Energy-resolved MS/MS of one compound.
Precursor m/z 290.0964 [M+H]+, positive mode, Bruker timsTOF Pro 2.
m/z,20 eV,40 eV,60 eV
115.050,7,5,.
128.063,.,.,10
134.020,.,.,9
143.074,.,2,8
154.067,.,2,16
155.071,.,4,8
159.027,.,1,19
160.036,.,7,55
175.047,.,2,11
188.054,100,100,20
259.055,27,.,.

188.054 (C11H10NS+) dominates at low energy and 160.036 (C10H8S+) at high energy.
1. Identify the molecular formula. C14H15N3O2S
2. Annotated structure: CNC(=O)NC(=O)CNc1cccc(-c2ccsc2)c1
